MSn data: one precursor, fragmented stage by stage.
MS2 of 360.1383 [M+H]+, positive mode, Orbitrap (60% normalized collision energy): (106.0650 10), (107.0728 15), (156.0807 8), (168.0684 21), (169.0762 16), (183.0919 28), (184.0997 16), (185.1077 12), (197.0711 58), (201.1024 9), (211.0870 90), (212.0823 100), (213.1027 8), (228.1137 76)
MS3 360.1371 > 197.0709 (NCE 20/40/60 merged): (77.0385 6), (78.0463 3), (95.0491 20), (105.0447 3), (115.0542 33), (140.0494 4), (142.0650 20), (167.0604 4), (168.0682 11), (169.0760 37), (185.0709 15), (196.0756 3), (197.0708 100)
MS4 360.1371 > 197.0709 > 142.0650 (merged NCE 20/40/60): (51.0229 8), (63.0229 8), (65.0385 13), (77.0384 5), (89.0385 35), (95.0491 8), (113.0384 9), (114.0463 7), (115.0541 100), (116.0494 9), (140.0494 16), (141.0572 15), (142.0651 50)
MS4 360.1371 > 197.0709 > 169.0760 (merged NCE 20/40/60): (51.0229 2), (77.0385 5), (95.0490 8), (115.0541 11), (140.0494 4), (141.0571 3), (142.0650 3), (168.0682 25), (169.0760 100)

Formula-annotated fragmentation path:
C18H22N3O3S+ -(C6H13NO2S)-> C12H9N2O+ -(C2HNO)-> C10H8N+
C18H22N3O3S+ -(C6H13NO2S)-> C12H9N2O+ -(CO)-> C11H9N2+
Assigned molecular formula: C18H21N3O3S. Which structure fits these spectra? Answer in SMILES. c1cc(C(=O)NC2CCS(=O)(=O)CC2)cnc1N(C)c1ccccc1.
